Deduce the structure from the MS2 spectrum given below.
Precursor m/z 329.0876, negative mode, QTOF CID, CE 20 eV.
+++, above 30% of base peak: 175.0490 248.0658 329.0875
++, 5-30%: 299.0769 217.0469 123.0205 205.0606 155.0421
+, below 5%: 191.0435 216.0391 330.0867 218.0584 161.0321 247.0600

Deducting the [M-H]- adduct from the precursor gives 329.0876 + 1.0073 = 330.0949 Da.
formula_candidates=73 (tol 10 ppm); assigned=C13H13F3N4O3; error=+2.7 ppm; rdbe=8
Interpretation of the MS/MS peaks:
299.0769 C12H10F3N4O2-, loss of formaldehyde (CH2O)
248.0658 C9H9F3N3O2-, loss of C4H3NO
175.0490 C7H6F3N2-, loss of C6H6N2O3
155.0421 C7H5F2N2-, loss of C6H7FN2O3
123.0205 C5H3N2O2-, loss of C8H9F3N2O
Annotation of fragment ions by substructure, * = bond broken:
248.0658 *NC(=O)Cn1nc(C(F)(F)F)c2c1CCOC2
123.0205 *C(=O)NCc1cocn1
Everything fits N-[(1,3-oxazol-4-yl)methyl]-2-[3-(trifluoromethyl)-1H,4H,6H,7H-pyrano[4,3-c]pyrazol-1-yl]acetamide, C13H13F3N4O3, SMILES O=C(Cn1nc(C(F)(F)F)c2c1CCOC2)NCc1cocn1.
